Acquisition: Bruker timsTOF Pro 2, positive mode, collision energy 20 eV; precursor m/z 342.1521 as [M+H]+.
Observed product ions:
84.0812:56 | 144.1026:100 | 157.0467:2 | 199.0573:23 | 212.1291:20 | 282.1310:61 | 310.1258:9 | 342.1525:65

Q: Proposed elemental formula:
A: C17H21F2NO4
Q: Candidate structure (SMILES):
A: COC(=O)C1(C)CCCN1C(=O)CCCOc1ccc(F)cc1F
Q: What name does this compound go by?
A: methyl (2S)-1-[4-(2,4-difluorophenoxy)butanoyl]-2-methylpyrrolidine-2-carboxylate
